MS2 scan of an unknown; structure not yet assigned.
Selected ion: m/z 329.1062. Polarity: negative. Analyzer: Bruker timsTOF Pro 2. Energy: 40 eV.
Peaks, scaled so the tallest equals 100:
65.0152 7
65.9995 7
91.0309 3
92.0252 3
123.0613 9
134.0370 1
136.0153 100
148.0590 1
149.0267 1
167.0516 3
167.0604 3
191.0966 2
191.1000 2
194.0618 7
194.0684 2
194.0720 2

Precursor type [M-H]-; M(neutral) = 329.1062 + 1.0073 = 330.1135 Da.
formula_candidates=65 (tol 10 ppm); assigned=C16H15FN4O3; error=+2.0 ppm; rdbe=11
Can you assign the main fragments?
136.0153 C5H2N3O2-, loss of C11H12FNO
123.0613 C8H8F-, loss of C8H6N4O3
92.0252 C4H2N3-, loss of C12H12FNO3
Fragment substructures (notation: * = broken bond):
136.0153 *n1cc(C#N)c(=O)[nH]c1=O
123.0613 *c1cc(C)c(F)c(C)c1
The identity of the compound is Cc1cc(C(=O)NCCn2cc(C#N)c(=O)[nH]c2=O)cc(C)c1F, formula C16H15FN4O3.
Heads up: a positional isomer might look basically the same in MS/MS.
